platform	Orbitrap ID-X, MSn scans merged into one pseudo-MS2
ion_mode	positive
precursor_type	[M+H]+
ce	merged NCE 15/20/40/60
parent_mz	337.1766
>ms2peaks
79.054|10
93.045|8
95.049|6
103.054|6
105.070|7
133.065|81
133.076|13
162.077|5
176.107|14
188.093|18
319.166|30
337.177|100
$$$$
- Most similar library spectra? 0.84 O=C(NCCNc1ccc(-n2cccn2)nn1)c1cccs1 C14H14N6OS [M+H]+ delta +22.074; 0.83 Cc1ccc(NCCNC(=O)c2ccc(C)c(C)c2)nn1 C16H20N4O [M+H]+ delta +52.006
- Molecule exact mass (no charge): 336.1699
- Possible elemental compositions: C10H24N8O3S (+0.3 ppm), C16H30FO2PS (+1.5 ppm), C18H20N6O (-1.6 ppm), C17H24N2O5 (+2.4 ppm), C16H29ClO5 (-3.1 ppm); 20 CHNOPSFCl formulas within 5 ppm
- Best-fit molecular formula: C18H20N6O
- Proposed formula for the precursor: C18H21N6O+
- 2D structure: CCc1ccc(C(=O)NCCNc2cc(-n3cccn3)ncn2)cc1
